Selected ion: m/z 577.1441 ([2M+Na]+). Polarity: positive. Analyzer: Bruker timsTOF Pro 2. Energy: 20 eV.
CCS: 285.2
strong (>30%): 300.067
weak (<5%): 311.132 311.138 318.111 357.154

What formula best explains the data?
C14H15NO3S
Can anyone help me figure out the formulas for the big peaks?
300.067 C14H15NNaO3S+
